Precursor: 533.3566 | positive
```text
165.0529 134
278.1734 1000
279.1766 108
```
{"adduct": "[2M+Na]+", "formula": "C14H25NO3", "fragments": "278.1734 C14H25NNaO3+; 165.0529 C7H10NaO3+", "smiles": "CCC1CCCN(C(=O)CC(C)(C)CC(=O)O)C1", "instrument": "Bruker timsTOF Pro 2", "collision_energy": "20/40/60 eV combined", "ccs": "241.0"}
